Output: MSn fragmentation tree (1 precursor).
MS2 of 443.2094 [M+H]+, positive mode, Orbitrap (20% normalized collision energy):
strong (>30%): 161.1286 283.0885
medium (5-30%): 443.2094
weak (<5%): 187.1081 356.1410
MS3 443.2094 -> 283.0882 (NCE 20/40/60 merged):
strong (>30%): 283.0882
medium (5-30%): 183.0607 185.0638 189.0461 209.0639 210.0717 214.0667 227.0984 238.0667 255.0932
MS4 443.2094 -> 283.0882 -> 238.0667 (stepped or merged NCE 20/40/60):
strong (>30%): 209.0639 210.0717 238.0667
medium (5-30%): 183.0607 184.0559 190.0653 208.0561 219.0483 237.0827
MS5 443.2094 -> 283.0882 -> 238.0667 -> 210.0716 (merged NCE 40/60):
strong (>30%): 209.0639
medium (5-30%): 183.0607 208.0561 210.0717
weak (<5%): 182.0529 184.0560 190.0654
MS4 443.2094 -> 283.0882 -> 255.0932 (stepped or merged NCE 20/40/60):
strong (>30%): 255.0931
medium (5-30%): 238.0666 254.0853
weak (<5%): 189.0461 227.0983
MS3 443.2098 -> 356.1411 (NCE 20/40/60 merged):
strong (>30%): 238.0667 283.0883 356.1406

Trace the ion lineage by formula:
C23H28FN4O4+ -(C7H16N2O2)-> C16H12FN2O2+ -(CH3NO)-> C15H9FNO+ -(CO)-> C14H9FN+
C23H28FN4O4+ -(C7H16N2O2)-> C16H12FN2O2+ -(CO)-> C15H12FN2O+
C23H28FN4O4+ -(C4H9NO)-> C19H19FN3O3+
Formula:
C23H27FN4O4
Report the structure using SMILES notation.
C1(=Cc2[nH]c(C)c(C(=O)NCC(O)CN3CCOCC3)c2C)C(=O)Nc2ccc(F)cc21
